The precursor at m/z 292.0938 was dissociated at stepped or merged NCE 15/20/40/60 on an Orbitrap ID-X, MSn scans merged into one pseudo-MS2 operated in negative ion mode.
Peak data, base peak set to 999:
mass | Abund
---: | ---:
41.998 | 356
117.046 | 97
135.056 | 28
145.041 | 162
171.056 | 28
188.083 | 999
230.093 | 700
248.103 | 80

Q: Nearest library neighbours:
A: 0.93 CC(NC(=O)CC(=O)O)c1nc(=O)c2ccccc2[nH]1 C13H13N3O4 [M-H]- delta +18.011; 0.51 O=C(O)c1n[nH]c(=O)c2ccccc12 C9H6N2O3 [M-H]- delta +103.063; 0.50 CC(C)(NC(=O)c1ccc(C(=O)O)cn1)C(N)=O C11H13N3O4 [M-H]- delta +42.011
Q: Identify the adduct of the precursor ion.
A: [M-H]-
Q: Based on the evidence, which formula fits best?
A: C13H15N3O5
Q: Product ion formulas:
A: 230.093 C12H12N3O2-; 188.083 C10H10N3O-; 41.998 CNO-
Q: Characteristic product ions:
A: 41.998 = cyanate
Q: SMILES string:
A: CC(NC(=O)CC(=O)O)C(=O)Nc1ccccc1C(N)=O
Q: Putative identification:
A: 3-[[1-(2-carbamoylanilino)-1-oxopropan-2-yl]amino]-3-oxopropanoic acid
Q: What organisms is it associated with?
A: Penicillium chrysogenum
